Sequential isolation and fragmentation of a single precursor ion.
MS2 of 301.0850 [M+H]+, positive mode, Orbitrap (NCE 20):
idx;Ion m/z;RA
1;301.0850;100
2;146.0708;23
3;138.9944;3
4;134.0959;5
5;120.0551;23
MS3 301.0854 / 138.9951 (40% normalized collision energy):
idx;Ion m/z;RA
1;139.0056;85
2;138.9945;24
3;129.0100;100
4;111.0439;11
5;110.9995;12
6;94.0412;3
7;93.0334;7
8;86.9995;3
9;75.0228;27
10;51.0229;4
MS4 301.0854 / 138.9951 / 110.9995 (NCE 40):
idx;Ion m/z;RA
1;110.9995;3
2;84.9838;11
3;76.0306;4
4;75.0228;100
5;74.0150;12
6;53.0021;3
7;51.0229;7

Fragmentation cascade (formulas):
C15H14ClN4O+, minus C8H10N4 gives C7H4ClO+, minus CO gives C6H4Cl+
Write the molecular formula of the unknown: C15H13ClN4O. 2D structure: CC(NC(=O)c1ccc(Cl)cc1)c1nnc2ccccn12.
